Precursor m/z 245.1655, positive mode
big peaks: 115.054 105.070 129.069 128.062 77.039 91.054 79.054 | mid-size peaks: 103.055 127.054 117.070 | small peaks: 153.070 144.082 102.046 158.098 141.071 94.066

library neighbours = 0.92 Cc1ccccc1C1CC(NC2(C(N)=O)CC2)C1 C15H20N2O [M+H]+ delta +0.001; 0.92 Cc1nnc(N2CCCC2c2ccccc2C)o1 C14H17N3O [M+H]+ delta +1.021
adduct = [M+H]+
formula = C15H20N2O
diagnostic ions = 91.054 = benzyl/tropylium, 77.039 = phenyl
groups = amide; secondary amine; benzene ring
smiles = Cc1cccc(C2CC(NC3(C(N)=O)CC3)C2)c1
instrument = Bruker timsTOF Pro 2
collision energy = 60 eV
ccs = 161.1
